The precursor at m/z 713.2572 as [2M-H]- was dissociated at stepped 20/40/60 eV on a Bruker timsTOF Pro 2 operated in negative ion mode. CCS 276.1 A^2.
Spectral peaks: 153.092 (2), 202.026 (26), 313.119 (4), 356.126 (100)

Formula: C18H19N3O5
Groups: ester, amide, methoxy, benzene ring
Smiles: COC(=O)C1(C(=O)Nc2cccc(-c3noc(=O)[nH]3)c2)CC2(CCC2)C1
